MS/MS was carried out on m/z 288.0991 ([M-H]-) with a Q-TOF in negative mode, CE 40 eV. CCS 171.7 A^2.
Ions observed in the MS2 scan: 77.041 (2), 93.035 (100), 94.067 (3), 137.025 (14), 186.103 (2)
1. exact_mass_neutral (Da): 289.1063
2. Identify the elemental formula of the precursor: C14H14N3O4-
3. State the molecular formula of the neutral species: C14H15N3O4
4. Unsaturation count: 9
5. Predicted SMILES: Cc1n[nH]c(C)c1NC(=O)COc1cccc(C(=O)O)c1
